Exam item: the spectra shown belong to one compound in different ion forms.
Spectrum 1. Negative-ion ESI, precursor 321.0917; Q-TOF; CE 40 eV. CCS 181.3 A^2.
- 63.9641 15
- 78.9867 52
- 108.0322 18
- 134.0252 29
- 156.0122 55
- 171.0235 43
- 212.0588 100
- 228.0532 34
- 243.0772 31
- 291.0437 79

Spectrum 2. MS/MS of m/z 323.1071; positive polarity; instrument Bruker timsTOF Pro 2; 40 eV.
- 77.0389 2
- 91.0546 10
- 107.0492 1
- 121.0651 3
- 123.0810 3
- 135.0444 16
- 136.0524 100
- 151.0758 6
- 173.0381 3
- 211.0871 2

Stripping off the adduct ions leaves 322.0990 from 321.0917 as [M-H]-, 322.0998 from 323.1071 as [M+H]+.
Q: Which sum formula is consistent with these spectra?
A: C15H18N2O4S
Q: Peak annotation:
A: from the [M-H]- precursor, 291.0437 C13H11N2O4S-; 171.0235 C6H7N2O2S-; 156.0122 C6H6NO2S-; 78.9867 CH3O2S-; 63.9641 O2S-
Q: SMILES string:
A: COc1cccc(CNc2ccc(S(C)(=O)=O)nc2)c1OC
